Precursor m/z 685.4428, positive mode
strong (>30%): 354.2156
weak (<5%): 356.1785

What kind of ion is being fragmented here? [2M+Na]+. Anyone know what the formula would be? C19H29N3O2. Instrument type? Bruker timsTOF Pro 2. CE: 60 eV. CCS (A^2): 264.1.
